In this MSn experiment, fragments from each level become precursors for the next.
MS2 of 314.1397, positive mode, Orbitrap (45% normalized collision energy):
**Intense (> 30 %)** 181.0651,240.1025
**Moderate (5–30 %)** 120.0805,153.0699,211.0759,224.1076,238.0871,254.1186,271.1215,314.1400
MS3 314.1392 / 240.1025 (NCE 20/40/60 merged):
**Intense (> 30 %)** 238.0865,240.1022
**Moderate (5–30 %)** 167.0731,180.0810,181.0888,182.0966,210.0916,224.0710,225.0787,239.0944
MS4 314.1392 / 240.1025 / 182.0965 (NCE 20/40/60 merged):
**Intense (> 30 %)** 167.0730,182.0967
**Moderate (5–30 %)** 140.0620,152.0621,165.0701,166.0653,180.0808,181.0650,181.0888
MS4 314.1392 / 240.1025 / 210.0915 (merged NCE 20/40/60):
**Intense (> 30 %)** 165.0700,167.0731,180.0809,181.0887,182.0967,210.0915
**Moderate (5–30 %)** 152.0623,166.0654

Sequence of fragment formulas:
C18H20NO4+, minus C3H6O2 gives C15H14NO2+, minus C2H2O2 gives C13H12N+
C18H20NO4+, minus C3H6O2 gives C15H14NO2+, minus CH2O gives C14H12NO+
How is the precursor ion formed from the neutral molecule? [M+H-H2O]+
Which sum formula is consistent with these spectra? C18H21NO5
Natural-product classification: Alkaloids; Tyrosine alkaloids
Tentative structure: COC1C=CC23c4cc5c(cc4COC2(O)CN(C)C3C1)OCO5
Any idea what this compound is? Tazettine
Natural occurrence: Lycoris radiata, Hippeastrum puniceum, Narcissus tazetta and others
